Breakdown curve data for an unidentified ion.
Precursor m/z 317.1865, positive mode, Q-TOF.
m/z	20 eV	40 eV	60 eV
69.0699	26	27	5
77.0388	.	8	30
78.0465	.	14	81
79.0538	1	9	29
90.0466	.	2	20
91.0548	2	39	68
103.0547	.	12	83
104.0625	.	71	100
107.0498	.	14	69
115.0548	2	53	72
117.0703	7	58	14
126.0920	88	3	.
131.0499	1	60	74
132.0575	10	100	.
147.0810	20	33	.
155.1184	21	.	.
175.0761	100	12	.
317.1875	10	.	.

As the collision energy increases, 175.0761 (C11H11O2+) gives way to 104.0625 (C8H8+) as the dominant ion.
1. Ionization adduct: [M+H]+
2. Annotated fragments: 175.0761 C11H11O2+, 155.1184 C8H15N2O+, 147.0810 C10H11O+, 132.0575 C9H8O+, 131.0499 C9H7O+, 126.0920 C7H12NO+, 117.0703 C9H9+, 115.0548 C9H7+
3. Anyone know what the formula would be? C18H24N2O3
4. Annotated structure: C#CCOc1cc(CNC(=O)N(C)CC2CCC2)ccc1OC
